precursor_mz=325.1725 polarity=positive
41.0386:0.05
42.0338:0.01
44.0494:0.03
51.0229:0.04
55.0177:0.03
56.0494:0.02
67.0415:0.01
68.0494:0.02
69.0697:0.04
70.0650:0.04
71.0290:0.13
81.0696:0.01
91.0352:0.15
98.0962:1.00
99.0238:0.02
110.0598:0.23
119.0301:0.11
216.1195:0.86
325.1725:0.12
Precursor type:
[M+H]+
Formula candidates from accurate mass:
C18H26FO2P (-0.7 ppm), C17H22F2N2O2 (+0.9 ppm), C12H20N8O3 (-1.9 ppm), C14H29ClN2O2S (+4.3 ppm), C16H27ClF2O2 (-4.8 ppm); 18 CHNOPSFCl formulas within 5 ppm
Formula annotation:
C17H22F2N2O2
Exam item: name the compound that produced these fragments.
4-{[1-(3,3-difluorocyclobutanecarbonyl)piperidin-4-yl]methoxy}-3-methylpyridine
Q: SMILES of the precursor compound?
Cc1cnccc1OCC1CCN(C(=O)C2CC(F)(F)C2)CC1
Instrument:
Orbitrap ID-X, MSn scans merged into one pseudo-MS2
Collision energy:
stepped or merged NCE 20/30/40/60
